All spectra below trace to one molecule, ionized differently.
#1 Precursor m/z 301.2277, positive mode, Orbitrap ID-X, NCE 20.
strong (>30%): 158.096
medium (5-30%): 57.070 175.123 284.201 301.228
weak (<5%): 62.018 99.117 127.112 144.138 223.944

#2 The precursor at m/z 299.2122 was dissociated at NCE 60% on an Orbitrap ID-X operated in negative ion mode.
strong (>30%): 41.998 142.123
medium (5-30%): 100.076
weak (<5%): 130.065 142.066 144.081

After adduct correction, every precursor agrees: 300.2204 from 301.2277 as [M+H]+; 300.2195 from 299.2122 as [M-H]-.
{"formula": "C19H28N2O", "fragments": "from the [M-H]- precursor, 144.081 C10H10N-; 142.123 C8H16NO-; 130.065 C9H8N-; 100.076 C5H10NO-; 41.998 CNO-", "smiles": "CCCC(CCC)C(=O)NCCc1c[nH]c2ccc(C)cc12"}
